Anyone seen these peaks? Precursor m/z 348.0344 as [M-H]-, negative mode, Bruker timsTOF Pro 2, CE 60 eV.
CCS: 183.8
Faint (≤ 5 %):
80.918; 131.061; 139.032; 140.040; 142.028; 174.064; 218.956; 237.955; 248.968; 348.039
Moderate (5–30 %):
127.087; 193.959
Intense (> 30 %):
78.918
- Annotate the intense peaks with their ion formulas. 218.956 C9H4BrN2-; 127.087 C6H11N2O-; 78.918 Br-
- What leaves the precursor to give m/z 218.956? C6H11NO2
- What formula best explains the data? C15H16BrN3O2
- double_bond_equivalents: 9
- Annotation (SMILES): NC(=O)C1CCN(C(=O)c2c[nH]c3ccc(Br)cc23)CC1
- Identify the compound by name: 1-(5-bromo-1H-indole-3-carbonyl)piperidine-4-carboxamide
